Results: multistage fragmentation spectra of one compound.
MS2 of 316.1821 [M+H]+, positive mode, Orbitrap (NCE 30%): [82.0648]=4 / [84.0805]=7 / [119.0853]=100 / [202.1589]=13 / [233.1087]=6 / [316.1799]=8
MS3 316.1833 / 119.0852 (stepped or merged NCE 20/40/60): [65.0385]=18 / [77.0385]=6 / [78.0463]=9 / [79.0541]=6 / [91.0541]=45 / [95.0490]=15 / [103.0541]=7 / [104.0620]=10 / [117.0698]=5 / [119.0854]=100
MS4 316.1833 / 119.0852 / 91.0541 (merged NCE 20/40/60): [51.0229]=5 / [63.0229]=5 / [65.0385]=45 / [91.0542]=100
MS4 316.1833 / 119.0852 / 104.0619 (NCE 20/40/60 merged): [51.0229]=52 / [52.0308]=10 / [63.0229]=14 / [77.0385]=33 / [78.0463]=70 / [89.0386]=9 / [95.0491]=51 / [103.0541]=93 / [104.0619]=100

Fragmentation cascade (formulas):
C18H23FN3O+, minus C9H12FN3O gives C9H11+, minus C2H4 gives C7H7+
C18H23FN3O+, minus C9H12FN3O gives C9H11+, minus CH3 gives C8H8+
Candidate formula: C18H22FN3O. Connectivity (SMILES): Cc1ccc(C)cc1CN1CCC(Oc2ncc(F)cn2)CC1.
